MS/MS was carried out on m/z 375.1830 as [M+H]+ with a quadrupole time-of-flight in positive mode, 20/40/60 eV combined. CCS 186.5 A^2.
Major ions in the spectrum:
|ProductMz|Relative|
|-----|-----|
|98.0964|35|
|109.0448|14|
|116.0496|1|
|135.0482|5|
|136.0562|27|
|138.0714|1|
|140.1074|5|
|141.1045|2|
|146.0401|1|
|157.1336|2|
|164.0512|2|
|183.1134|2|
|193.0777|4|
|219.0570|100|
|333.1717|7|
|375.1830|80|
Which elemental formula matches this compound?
C19H23FN4O3
Best-matching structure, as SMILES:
CC(=O)N1CCC(CNC(=O)c2nn(-c3ccc(F)cc3C)cc2O)CC1
Name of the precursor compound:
N-[(1-acetylpiperidin-4-yl)methyl]-1-(4-fluoro-2-methylphenyl)-4-hydroxy-1H-pyrazole-3-carboxamide
